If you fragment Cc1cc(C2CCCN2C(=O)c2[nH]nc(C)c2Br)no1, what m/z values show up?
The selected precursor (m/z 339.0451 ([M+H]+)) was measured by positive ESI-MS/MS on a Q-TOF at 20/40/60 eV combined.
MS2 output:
70.065/0.38|136.076/0.11|153.103/0.28|186.951/1.00|256.008/0.28
339.046/0.24
Ion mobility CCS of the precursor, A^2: 164.2
